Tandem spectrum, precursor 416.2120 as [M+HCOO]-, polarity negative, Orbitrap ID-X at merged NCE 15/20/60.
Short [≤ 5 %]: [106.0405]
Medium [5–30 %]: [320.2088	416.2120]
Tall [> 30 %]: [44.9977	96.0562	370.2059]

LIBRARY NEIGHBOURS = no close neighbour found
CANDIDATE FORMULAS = C19H31ClFN3O (-0.5 ppm), C17H27F2N5O2 (+1.4 ppm), C20H29N5S (-1.5 ppm), C17H35F2NOS2 (+2.7 ppm), C13H34N5O3PS (+4.8 ppm); 22 CHNOPSFCl formulas within 5 ppm
FORMULA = C17H27F2N5O2
NEUTRAL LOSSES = CH2O2 (formic acid from the adduct) to 370.2059
RDBE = 6
SMILES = C1CCC(CNC(=O)NCc2nccn2C(F)F)(N2CCOCC2)CC1
NAME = 3-{[1-(difluoromethyl)-1H-imidazol-2-yl]methyl}-1-{[1-(morpholin-4-yl)cyclohexyl]methyl}urea
